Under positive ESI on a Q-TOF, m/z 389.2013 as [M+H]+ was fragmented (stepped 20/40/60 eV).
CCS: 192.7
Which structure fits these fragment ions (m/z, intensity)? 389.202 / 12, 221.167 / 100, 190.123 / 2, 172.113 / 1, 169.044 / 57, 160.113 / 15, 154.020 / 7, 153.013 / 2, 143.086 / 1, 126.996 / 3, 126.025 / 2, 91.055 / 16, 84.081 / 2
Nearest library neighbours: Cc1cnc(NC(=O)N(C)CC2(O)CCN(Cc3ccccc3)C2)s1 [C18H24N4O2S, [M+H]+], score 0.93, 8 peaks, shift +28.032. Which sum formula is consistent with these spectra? C20H28N4O2S. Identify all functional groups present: alcohol; tertiary amine; urea; benzene ring; pyrrolidine; thiazole. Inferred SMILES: CC(C)c1cnc(NC(=O)N(C)CC2(O)CCN(Cc3ccccc3)C2)s1.
